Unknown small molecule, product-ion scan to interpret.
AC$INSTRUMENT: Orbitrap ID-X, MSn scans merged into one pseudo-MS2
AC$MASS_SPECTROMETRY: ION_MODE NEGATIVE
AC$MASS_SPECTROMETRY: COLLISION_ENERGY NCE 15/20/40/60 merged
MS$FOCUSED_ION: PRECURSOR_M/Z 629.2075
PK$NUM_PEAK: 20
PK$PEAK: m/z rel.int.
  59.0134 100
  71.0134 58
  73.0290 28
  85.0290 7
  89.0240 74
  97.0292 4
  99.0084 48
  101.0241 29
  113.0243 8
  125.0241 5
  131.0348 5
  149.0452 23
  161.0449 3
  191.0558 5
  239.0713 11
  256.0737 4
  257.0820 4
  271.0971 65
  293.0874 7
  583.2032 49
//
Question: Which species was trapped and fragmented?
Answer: [M+HCOO]-
Question: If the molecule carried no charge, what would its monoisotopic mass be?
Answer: 584.2105
Question: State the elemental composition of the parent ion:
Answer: C28H37O16-
Question: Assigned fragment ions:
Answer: 583.2032 C27H35O14-, 271.0971 C16H15O4-, 101.0241 C4H5O3-, 99.0084 C4H3O3-, 89.0240 C3H5O3-, 73.0290 C3H5O2-, 71.0134 C3H3O2-, 59.0134 C2H3O2-
Question: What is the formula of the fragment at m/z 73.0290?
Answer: C3H5O2-
Question: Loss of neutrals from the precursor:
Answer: CH2O2 (formic acid from the adduct) to 583.2032
Question: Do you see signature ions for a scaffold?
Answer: 113.0243 = hexuronic-acid or hexose ring fragment; 59.0134 = acetate or sugar cross-ring ion
Question: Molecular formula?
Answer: C27H36O14
Question: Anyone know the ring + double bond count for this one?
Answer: 10
Question: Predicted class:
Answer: Benzopyrans
Question: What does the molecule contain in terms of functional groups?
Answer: alcohol, methoxy, glycoside, benzene ring
Question: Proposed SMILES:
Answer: COc1c2c(cc3oc(C)cc(=O)c13)OC(C(C)(C)OC1OC(COC3OCC(O)(CO)C3O)C(O)C(O)C1O)C2
